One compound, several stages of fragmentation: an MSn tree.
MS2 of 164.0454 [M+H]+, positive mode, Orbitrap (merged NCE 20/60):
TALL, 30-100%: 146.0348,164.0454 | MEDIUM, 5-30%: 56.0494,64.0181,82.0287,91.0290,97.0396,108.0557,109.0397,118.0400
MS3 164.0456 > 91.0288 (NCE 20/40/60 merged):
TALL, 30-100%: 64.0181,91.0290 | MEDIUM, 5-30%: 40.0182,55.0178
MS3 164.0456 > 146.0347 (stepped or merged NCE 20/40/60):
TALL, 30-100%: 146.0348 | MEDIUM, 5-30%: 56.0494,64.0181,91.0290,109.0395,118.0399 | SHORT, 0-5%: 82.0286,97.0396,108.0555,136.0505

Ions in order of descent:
C7H6N3O2+ -(H2O)-> C7H4N3O+
Give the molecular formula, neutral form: C7H5N3O2
Compound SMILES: O=C(O)c1cnn2cccnc12
